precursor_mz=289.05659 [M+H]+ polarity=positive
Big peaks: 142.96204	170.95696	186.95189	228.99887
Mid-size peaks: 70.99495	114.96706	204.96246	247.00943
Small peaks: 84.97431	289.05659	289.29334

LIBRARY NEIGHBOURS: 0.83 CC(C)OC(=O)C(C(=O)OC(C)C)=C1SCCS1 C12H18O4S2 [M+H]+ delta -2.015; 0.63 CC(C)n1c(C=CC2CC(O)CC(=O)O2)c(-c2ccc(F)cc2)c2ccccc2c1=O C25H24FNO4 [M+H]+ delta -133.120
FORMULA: C12H16O4S2
FRAGMENTS: 228.99887 C9H9O3S2+, 186.95189 C6H3O3S2+, 170.95696 C6H3O2S2+, 142.96204 C5H3OS2+, 114.96706 C4H3S2+
CLASS: Organic acids and derivatives > Carboxylic acids and derivatives > Dicarboxylic acids and derivatives
SMILES: CC(C)OC(=O)C(C(=O)OC(C)C)=C1SC=CS1
NAME: malotilate
INSTRUMENT: Orbitrap ID-X
COLLISION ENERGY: NCE 15/20/60 merged
